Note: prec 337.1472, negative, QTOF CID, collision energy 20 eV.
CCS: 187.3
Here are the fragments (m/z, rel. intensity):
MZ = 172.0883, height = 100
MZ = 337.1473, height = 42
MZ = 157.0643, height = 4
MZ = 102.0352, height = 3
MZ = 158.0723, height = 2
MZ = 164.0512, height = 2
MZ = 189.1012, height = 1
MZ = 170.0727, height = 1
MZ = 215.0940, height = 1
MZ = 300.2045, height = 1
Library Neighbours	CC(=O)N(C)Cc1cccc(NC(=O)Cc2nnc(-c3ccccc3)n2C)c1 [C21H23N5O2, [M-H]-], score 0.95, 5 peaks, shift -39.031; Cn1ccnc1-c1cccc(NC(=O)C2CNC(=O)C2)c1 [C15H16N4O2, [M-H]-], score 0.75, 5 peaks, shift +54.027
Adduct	[M-H]-
Formula	C19H19FN4O
Precursor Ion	C19H18FN4O-
Fragments	172.0883 C10H10N3-
Rdbe	12
Smiles	Cc1nc(-c2ccccc2)n(CC(=O)NCCc2ccc(F)cc2)n1
Name	N-[2-(4-fluorophenyl)ethyl]-2-(3-methyl-5-phenyl-1H-1,2,4-triazol-1-yl)acetamide
